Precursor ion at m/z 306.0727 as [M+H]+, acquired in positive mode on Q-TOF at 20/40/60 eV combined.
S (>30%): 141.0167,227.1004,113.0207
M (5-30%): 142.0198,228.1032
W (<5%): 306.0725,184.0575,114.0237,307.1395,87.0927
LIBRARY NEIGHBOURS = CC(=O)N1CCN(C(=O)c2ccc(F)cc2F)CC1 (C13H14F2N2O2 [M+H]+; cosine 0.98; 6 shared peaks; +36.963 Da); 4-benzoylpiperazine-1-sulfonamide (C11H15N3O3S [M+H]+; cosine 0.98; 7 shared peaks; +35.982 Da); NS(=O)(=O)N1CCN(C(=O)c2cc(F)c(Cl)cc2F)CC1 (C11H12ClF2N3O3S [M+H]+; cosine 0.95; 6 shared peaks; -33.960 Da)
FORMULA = C11H13F2N3O3S
FRAGMENTS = 227.1004 C11H13F2N2O+; 113.0207 C6H3F2+
SMILES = C(=O)(c1ccc(F)c(F)c1)N1CCN(S(N)(=O)=O)CC1
